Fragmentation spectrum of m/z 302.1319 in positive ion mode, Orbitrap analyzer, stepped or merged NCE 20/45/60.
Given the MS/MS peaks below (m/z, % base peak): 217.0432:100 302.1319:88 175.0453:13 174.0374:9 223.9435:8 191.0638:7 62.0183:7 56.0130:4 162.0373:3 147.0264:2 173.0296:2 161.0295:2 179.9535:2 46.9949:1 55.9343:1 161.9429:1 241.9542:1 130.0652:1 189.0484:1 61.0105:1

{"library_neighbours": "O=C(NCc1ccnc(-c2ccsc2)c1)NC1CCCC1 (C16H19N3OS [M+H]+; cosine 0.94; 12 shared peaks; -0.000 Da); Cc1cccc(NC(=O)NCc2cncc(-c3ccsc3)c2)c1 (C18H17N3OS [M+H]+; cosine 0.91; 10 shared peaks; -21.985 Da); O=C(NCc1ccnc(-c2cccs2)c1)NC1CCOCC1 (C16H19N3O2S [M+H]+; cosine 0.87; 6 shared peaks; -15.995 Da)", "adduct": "[M+H]+", "candidate_formulas": "C16H19N3OS (-0.9 ppm), C14H21FNO3P (+1.0 ppm), C12H22ClF2NO3 (-3.3 ppm), C13H20FN3O2S (-4.7 ppm); 15 CHNOPSFCl formulas within 5 ppm", "formula": "C16H19N3OS", "fragments": "217.0432 C11H9N2OS+, 191.0638 C10H11N2S+, 175.0453 C10H9NS+, 174.0374 C10H8NS+, 56.0130 C2H2NO+", "groups": "urea; pyridine; thiophene", "smiles": "O=C(NCc1cncc(-c2cccs2)c1)NC1CCCC1"}
